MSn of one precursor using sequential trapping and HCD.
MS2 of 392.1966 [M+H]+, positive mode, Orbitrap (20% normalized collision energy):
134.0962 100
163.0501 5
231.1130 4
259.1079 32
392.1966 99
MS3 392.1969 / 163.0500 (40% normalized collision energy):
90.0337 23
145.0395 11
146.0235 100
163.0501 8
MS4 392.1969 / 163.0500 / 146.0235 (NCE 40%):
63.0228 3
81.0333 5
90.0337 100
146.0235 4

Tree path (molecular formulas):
C23H26N3O3+, minus C15H19NO gives C8H7N2O2+, minus H3N gives C8H4NO2+
Write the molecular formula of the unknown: C23H25N3O3
Enter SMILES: O=C(CCCCCn1c(=O)[nH]c2ccccc2c1=O)N1CCc2ccccc2C1
